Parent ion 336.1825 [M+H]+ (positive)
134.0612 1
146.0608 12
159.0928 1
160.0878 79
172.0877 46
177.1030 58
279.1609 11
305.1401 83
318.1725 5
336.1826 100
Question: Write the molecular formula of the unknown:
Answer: C19H21N5O
Question: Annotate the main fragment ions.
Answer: 318.1725 C19H20N5+; 305.1401 C18H17N4O+; 279.1609 C17H19N4+; 177.1030 C10H13N2O+; 172.0877 C10H10N3+; 160.0878 C9H10N3+; 146.0608 C9H8NO+
Question: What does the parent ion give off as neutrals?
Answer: H2O (water) to 318.1725, CH5N (methylamine) to 305.1401
Question: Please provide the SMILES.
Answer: CNC(=O)c1cc(C)ccc1NCc1nnc(-c2ccccc2)n1C
Question: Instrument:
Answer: Bruker timsTOF Pro 2
Question: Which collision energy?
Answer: 20 eV
Question: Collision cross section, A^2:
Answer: 185.3
